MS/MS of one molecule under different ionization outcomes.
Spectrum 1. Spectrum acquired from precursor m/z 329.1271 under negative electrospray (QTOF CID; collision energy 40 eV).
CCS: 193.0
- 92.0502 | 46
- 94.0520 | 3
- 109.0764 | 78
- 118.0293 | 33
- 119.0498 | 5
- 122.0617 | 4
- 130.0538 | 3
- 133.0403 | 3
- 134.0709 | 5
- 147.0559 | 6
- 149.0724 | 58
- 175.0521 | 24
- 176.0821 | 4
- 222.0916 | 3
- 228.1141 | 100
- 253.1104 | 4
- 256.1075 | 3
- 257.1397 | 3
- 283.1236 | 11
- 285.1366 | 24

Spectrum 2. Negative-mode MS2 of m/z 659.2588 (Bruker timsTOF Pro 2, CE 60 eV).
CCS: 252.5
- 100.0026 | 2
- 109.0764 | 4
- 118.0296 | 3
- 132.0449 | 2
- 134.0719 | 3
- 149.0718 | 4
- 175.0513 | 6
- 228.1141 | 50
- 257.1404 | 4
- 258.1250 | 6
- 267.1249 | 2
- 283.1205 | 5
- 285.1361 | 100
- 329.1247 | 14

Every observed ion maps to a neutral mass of 330.1344 from 329.1271 as [M-H]-; 330.1330 from 659.2588 as [2M-H]-.
formula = C16H18N4O4
fragments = from the [M-H]- precursor, 228.1141 C13H14N3O-, 149.0724 C8H9N2O-, 118.0293 C7H4NO-, 109.0764 C6H9N2-, 92.0502 C6H6N-
smiles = Cc1nn(C)c(C)c1C(=O)Nc1ccc(C(=O)NCC(=O)O)cc1
